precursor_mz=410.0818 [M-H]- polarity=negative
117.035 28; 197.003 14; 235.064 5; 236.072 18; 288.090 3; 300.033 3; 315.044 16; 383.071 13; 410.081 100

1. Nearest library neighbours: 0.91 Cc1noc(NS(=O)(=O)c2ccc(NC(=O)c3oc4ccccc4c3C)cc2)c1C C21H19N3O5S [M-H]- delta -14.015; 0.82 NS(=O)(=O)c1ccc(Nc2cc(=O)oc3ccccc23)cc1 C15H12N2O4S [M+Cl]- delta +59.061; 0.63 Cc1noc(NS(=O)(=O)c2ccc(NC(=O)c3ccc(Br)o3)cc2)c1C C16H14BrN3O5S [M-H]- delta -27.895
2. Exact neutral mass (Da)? 411.0889
3. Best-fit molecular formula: C20H17N3O5S
4. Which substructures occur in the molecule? amide; sulfonamide; benzene ring; furan
5. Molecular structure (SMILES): Cc1noc(NS(=O)(=O)c2ccc(NC(=O)c3cc4ccccc4o3)cc2)c1C
6. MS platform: Bruker timsTOF Pro 2
7. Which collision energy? stepped 20/40/60 eV
8. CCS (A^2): 204.8
